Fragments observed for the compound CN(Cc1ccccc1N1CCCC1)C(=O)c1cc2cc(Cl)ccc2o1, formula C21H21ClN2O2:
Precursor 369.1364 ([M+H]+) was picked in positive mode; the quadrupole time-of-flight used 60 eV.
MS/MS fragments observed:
strong (>30%): 91.0544 [C7H7+] 118.0657 [C8H8N+] 160.1129 [C11H14N+]
medium (5-30%): 117.0578 [C8H7N+] 123.0002 [C7H4Cl+] 130.0657 [C9H8N+] 144.0813 [C10H10N+] 158.0969 [C11H12N+] 178.9903 [C9H4ClO2+]
weak (<5%): 132.0814 [C9H10N+] 145.0890 [C10H11N+]
